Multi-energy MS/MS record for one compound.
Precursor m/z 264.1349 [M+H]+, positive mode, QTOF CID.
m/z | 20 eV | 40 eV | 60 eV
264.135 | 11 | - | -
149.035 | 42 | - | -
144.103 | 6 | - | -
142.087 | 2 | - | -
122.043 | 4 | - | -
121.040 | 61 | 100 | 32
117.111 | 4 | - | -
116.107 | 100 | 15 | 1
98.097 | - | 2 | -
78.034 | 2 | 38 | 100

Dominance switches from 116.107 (C6H14NO+) to 78.034 (C5H4N+) across the collision energy range.
1. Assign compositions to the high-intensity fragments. 149.035 C7H5N2O2+; 121.040 C6H5N2O+; 116.107 C6H14NO+; 78.034 C5H4N+
2. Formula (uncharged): C13H17N3O3
3. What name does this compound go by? 2-(2,2-dimethylmorpholin-4-yl)-2-oxo-N-(pyridin-2-yl)acetamide
4. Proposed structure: CC1(C)CN(C(=O)C(=O)Nc2ccccn2)CCO1
